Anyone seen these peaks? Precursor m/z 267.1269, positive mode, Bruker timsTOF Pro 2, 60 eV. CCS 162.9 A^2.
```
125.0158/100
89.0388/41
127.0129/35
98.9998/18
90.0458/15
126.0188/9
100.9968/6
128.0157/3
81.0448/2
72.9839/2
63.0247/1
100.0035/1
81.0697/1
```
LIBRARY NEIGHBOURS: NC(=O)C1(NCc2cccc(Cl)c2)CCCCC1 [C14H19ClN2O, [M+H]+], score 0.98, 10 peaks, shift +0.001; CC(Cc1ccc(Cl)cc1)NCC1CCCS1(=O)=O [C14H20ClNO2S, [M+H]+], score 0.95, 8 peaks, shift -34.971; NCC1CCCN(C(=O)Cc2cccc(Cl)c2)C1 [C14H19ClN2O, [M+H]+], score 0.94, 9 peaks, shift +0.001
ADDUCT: [M+H]+
CANDIDATE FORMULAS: C9H16F2N4O3 (+2.2 ppm), C13H24Cl2O (-3.0 ppm), C14H19ClN2O (+3.9 ppm), C17H15FN2 (-8.7 ppm); 18 CHNOPSFCl formulas within 10 ppm
FORMULA: C14H19ClN2O
NAME: 1-{[(4-chlorophenyl)methyl]amino}cyclohexane-1-carboxamide
SMILES: NC(=O)C1(NCc2ccc(Cl)cc2)CCCCC1
